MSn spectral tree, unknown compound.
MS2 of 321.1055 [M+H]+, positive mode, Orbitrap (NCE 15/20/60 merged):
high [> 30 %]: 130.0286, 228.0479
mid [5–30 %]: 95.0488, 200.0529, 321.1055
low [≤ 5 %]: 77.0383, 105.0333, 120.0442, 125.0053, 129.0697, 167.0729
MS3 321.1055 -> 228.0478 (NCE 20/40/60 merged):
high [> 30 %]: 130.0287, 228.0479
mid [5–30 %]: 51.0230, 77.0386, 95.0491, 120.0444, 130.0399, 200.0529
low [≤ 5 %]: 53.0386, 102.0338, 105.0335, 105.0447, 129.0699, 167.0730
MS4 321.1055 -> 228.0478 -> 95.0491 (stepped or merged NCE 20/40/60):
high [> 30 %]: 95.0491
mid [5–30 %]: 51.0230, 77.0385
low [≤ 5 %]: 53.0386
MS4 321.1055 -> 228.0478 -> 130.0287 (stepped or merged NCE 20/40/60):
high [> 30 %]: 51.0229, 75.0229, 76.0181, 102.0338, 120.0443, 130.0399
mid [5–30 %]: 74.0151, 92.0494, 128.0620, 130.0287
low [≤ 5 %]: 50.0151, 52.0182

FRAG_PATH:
C19H17N2OS+ -(C6H7N)-> C13H10NOS+ -(C5H6S)-> C8H4NO+
{"formula": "C19H16N2OS", "class": "Organoheterocyclic compounds > Diazanaphthalenes > Benzodiazines", "smiles": "Cc1ccc(C2Nc3ccccc3C(=O)N2c2ccccc2)s1"}
